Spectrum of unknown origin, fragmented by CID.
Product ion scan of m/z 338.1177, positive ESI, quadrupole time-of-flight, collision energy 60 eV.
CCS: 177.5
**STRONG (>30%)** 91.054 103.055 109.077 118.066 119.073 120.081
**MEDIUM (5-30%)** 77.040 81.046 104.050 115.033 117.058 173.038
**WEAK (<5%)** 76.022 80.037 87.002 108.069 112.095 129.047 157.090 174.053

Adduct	[M+H]+
Formula	C15H19N3O4S
Smiles	CCn1cc(S(=O)(=O)NC(Cc2ccccc2)C(=O)O)nc1C
Name	(2R)-2-(1-ethyl-2-methyl-1H-imidazole-4-sulfonamido)-3-phenylpropanoic acid
